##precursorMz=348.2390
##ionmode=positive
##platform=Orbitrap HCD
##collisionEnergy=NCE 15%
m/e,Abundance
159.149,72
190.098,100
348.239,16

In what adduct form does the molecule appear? [M+H]+. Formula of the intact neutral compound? C18H29N5O2. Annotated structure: CC(C)(O)CN1CCN(C(=O)Nc2cccnc2N2CCCC2)CC1.
